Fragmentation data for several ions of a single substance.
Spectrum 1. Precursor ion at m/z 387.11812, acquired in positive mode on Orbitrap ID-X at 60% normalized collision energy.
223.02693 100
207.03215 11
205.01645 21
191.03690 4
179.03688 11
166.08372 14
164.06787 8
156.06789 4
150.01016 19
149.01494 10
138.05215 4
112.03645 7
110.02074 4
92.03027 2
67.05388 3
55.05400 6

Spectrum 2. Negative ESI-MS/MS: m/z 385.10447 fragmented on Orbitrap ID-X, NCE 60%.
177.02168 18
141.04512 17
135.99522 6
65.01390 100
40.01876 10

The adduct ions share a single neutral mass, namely 386.1108 from 387.11812 as [M+H]+, 386.1117 from 385.10447 as [M-H]-.
1. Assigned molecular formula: C17H18ClF3N4O
2. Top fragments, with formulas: from the [M-H]- precursor, 141.04512 C9H5N2-; 65.01390 C3HN2-; 40.01876 C2H2N-
3. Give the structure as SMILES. O=C(NCC1CCN(CC(F)(F)F)C1)c1cc(-c2ccccc2Cl)n[nH]1
